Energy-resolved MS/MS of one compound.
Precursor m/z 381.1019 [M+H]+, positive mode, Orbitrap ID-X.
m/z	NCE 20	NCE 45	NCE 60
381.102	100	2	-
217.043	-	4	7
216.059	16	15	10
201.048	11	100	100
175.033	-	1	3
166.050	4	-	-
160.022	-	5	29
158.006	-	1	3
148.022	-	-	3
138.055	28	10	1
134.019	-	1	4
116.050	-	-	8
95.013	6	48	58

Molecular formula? C19H16N4O3S
What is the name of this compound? N-(1-{3-[4-(2-METHYL-1,3-THIAZOL-4-YL)PHENYL]-1,2,4-OXADIAZOL-5-YL}ETHYL)FURAN-2-CARBOXAMIDE
Candidate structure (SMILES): Cc1nc(-c2ccc(-c3noc(C(C)NC(=O)c4ccco4)n3)cc2)cs1
